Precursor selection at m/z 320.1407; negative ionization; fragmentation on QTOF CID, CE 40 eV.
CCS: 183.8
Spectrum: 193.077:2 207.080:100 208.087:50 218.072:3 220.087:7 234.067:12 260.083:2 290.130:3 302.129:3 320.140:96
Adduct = [M-H]-
Neutral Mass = 321.1477
Precursor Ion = C19H18N3O2-
Fragments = 290.130 C18H16N3O-; 234.067 C14H8N3O-; 220.087 C14H10N3-; 208.087 C13H10N3-
Neutral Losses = CH2O (formaldehyde) to 290.130
Formula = C19H19N3O2
Groups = amide, benzene ring, imidazole
Name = N-(2-phenyl-1H-1,3-benzodiazol-5-yl)oxane-3-carboxamide
Smiles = C1COCC(C(=O)Nc2ccc3[nH]c(-c4ccccc4)nc3c2)C1
